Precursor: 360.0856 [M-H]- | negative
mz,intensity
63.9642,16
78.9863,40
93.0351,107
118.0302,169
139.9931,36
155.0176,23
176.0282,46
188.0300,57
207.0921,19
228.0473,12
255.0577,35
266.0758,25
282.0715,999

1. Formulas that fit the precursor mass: C12H14F3N7OS (-1.1 ppm), C17H19N3O2S2 (+2.8 ppm), C8H18Cl2FN9O2 (-4.4 ppm); 105 CHNOPSFCl formulas within 10 ppm
2. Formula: C17H19N3O2S2
3. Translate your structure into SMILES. Cc1sc2ncnc(NC(C)c3ccc(S(C)(=O)=O)cc3)c2c1C
4. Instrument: Bruker timsTOF Pro 2
5. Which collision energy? 60 eV
6. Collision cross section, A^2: 189.8
